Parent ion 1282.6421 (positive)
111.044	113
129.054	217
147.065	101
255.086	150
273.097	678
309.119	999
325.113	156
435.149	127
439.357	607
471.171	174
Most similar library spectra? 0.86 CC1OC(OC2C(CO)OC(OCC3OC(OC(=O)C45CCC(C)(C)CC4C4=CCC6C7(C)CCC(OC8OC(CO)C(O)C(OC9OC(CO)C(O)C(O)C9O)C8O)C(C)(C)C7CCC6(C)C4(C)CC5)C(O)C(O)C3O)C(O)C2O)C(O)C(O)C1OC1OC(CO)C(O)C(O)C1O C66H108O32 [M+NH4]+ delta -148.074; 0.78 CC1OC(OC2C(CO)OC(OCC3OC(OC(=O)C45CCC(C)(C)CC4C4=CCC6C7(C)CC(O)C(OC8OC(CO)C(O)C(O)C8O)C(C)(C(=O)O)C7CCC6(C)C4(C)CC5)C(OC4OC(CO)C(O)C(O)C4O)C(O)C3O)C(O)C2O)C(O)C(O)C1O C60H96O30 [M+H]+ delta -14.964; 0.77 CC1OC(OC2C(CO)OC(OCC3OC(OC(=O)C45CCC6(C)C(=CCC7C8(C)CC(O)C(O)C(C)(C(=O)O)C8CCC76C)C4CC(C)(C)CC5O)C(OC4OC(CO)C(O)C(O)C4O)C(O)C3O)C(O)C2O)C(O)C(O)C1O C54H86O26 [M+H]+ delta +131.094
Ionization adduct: [M+NH4]+
What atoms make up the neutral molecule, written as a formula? C60H96O28
Any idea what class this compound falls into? Lipids and lipid-like molecules > Prenol lipids > Terpene glycosides
Suggested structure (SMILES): CC1OC(OC2C(CO)OC(OCC3OC(OC(=O)C45CCC(C)(C)CC4C4=CCC6C7(C)CCC(OC8OC(C(=O)O)C(O)C(OC9OC(CO)C(O)C(O)C9O)C8O)C(C)(C)C7CCC6(C)C4(C)CC5)C(O)C(O)C3O)C(O)C2O)C(O)C(O)C1O
Instrument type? Orbitrap ID-X
Energy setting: NCE 15%
